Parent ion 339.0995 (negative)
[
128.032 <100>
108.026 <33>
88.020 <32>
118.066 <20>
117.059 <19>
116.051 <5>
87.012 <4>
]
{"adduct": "[M-H]-", "neutral_mass": "340.1057", "formula": "C16H18F2N2O2S", "fragments": "128.032 C6H4F2N-; 118.066 C8H8N-; 116.051 C8H6N-; 87.012 C6HN-", "rdbe": "8", "name": "N-(4-{1-[(3,5-difluorophenyl)amino]ethyl}phenyl)ethane-1-sulfonamide", "smiles": "CCS(=O)(=O)Nc1ccc(C(C)Nc2cc(F)cc(F)c2)cc1", "instrument": "Bruker timsTOF Pro 2", "collision_energy": "60 eV", "ccs": "185.8"}
